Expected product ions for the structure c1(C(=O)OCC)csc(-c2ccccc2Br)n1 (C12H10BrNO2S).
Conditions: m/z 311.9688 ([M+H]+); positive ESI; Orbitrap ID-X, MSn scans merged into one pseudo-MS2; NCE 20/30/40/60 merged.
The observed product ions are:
strong (>30%): 283.9375 56.9793 237.9320
medium (5-30%): 159.0136 311.9688 265.9274 84.9742 265.9381 193.9599
weak (<5%): 187.0085 205.9600
